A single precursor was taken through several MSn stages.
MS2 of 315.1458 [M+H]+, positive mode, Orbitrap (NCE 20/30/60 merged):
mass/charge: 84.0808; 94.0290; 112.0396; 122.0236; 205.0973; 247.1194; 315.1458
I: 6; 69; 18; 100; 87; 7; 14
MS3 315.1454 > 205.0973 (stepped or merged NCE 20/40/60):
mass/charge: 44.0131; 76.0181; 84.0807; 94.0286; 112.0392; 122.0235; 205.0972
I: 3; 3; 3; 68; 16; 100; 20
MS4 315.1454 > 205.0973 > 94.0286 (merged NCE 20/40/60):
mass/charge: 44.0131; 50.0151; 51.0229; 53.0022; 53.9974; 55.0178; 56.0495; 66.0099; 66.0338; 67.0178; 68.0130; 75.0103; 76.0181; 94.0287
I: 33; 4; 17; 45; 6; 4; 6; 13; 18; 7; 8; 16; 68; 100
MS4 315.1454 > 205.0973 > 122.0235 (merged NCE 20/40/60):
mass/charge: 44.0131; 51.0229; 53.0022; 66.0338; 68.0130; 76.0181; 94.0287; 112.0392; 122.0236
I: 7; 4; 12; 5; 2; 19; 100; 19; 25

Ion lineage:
C16H19N4O3+ -(C5H6N2O)-> C11H13N2O2+ -(C6H9NO)-> C5H4NO+
C16H19N4O3+ -(C5H6N2O)-> C11H13N2O2+ -(C5H9N)-> C6H4NO2+
Composition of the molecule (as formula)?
C16H18N4O3
Tentative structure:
n1c(C2CCCCN2C(=O)c2cncc(O)c2)noc1C1CC1
